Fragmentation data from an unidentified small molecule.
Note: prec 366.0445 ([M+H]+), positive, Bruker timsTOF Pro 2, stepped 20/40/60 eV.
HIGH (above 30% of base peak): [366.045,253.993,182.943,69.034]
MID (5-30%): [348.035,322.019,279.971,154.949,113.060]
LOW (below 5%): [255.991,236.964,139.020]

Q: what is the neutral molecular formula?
C15H16BrN3O3
Enter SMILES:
CC1OCCC1C(=O)NCc1noc(-c2cccc(Br)c2)n1
Structure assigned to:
N-{[5-(3-bromophenyl)-1,2,4-oxadiazol-3-yl]methyl}-2-methyloxolane-3-carboxamide
